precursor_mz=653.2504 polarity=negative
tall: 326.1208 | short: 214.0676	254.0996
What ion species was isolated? [2M-H]-. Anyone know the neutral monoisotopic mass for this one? 327.1282. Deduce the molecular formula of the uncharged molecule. C16H19F2NO4. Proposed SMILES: Fc1cc(CN(CCC(=O)O)C(=O)CC2CCOC2)ccc1F. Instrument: Bruker timsTOF Pro 2. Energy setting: 20 eV. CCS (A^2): 252.3.
